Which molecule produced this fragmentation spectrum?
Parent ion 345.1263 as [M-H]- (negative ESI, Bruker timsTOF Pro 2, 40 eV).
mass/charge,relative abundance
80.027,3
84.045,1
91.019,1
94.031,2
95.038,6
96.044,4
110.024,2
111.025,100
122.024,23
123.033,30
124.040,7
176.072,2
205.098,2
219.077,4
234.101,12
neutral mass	346.1329
precursor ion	C18H18FN2O4-
fragments	234.101 C12H14N2O3-, 219.077 C11H11N2O3-, 124.040 C6H6NO2-, 123.033 C6H5NO2-, 122.024 C6H4NO2-, 111.025 C6H4FO-, 96.044 C5H6NO-, 95.038 C5H5NO-
formula	C18H19FN2O4
rdbe	10
groups	amide, lactam, benzene ring, furan, aryl fluoride
smiles	C1CC(=O)N(C)CC1NC(=O)c1ccc(COc2ccc(F)cc2)o1
